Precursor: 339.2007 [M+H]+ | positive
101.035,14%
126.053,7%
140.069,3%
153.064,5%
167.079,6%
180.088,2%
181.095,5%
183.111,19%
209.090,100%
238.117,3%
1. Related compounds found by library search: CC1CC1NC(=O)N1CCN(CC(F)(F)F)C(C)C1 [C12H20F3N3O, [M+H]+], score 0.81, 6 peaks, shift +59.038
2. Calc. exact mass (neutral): 338.1930
3. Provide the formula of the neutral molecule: C14H25F3N4O2
4. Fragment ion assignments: 209.090 C8H12F3N2O+; 183.111 C7H14F3N2+; 101.035 C3H5N2O2+
5. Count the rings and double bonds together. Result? 3
6. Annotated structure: CC1CN(C(=O)NCC(=O)NC(C)(C)C)CCN1CC(F)(F)F
7. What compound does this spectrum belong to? N-tert-butyl-2-{[3-methyl-4-(2,2,2-trifluoroethyl)piperazine-1-carbonyl]amino}acetamide
8. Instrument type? Bruker timsTOF Pro 2
9. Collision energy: 40 eV
10. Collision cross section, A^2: 183.8
